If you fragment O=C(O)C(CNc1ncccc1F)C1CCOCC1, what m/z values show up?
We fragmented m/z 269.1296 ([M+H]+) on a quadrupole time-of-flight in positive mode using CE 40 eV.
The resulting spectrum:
125.0515 100
96.0248 8
95.0495 8
105.0449 2
CCS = 157.9
